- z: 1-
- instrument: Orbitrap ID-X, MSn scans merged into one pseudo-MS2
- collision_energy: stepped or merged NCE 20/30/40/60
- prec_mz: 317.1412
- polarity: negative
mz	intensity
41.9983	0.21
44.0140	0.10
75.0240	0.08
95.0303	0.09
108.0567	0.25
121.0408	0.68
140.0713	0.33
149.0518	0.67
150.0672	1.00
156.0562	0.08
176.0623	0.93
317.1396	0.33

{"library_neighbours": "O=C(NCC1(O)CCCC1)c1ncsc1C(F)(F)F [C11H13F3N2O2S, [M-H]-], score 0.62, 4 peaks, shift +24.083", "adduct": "[M-H]-", "neutral_mass": "318.1492", "formula": "C16H19FN4O2", "fragments": "176.0623 C9H7FN3-, 150.0672 C7H8N3O-, 140.0713 C7H10NO2-, 44.0140 CH2NO-, 41.9983 CNO-", "smiles": "O=C(Nc1cnn(-c2ccccc2F)c1)NC1CCC(O)CC1"}
